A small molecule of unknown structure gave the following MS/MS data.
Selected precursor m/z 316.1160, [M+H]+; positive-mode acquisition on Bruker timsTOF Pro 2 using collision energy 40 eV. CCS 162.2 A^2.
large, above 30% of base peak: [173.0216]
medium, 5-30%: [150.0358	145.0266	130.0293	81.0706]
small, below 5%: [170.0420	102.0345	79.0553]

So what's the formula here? C15H16F3NO3. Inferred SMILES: O=C(NC1CCC(C(=O)O)CC1)c1ccccc1C(F)(F)F.
